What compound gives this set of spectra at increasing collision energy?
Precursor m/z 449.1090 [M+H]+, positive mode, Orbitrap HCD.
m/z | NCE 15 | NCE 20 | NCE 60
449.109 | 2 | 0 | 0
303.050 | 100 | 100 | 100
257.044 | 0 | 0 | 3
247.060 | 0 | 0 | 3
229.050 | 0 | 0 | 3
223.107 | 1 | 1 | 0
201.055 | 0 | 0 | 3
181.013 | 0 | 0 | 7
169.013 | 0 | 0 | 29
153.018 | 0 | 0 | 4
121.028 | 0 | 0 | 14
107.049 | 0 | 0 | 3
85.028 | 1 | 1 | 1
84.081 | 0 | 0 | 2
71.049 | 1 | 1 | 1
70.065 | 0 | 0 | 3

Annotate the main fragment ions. 303.050 C15H11O7+. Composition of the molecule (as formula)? C21H20O11. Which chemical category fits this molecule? Flavonoids / Flavonoid glycosides. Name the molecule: Rhodionin. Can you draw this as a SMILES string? CC1OC(Oc2cc(O)c3c(=O)c(O)c(-c4ccc(O)cc4)oc3c2O)C(O)C(O)C1O. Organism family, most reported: Crassulaceae.
